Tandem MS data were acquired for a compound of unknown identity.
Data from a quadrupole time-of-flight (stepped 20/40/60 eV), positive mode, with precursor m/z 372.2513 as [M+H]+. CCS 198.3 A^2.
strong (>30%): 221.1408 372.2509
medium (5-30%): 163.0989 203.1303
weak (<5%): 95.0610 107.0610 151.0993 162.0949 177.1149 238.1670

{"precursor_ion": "C19H30N7O+", "fragments": "221.1408 C11H17N4O+; 203.1303 C11H15N4+; 163.0989 C8H11N4+", "formula": "C19H29N7O", "smiles": "C1CC(c2cc(CNCC3CC(O)CN3c3cc(N(C)C)ncn3)n[nH]2)C1"}
